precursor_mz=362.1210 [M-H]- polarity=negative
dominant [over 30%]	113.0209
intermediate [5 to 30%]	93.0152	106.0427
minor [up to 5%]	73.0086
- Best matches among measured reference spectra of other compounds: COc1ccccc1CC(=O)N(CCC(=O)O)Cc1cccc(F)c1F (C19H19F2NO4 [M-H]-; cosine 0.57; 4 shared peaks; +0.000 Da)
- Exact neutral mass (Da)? 363.1282
- Neutral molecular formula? C19H19F2NO4
- Formula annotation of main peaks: 113.0209 C6H3F2-; 106.0427 C7H6O-; 93.0152 C6H2F-
- Substructures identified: carboxylic acid, amide, methoxy, benzene ring, aryl fluoride
- SMILES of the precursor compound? c1cc(CN(CCC(=O)O)C(=O)Cc2ccc(OC)cc2)cc(F)c1F
- MS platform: Bruker timsTOF Pro 2
- Energy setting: 60 eV
- Collision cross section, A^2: 189.7
